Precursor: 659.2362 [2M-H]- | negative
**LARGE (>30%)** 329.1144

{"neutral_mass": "330.1216", "formula": "C17H18N2O5", "fragments": "329.1144 C17H17N2O5-", "instrument": "Bruker timsTOF Pro 2", "collision_energy": "20 eV", "ccs": "237.2"}
